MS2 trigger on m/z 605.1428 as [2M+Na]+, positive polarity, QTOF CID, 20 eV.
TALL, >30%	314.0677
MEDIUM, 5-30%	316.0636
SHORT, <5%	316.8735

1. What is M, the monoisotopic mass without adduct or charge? 291.0775
2. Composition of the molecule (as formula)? C14H14ClN3O2
3. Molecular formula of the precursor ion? C28H28Cl2N6NaO4+
